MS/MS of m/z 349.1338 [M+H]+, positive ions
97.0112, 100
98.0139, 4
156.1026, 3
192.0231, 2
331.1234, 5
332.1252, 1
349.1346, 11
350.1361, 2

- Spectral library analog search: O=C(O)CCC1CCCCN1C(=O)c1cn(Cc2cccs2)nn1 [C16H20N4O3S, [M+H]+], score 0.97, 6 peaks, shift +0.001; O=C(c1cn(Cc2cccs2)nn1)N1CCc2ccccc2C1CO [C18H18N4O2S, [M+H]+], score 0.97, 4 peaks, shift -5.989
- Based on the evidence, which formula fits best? C16H20N4O3S
- Determine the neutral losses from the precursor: H2O (water) to 331.1234
- Molecular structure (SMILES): O=C(O)CCC1CCCN(C(=O)c2cn(Cc3cccs3)nn2)C1
- Instrument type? Bruker timsTOF Pro 2
- CE: stepped 20/40/60 eV
- CCS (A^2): 177.4
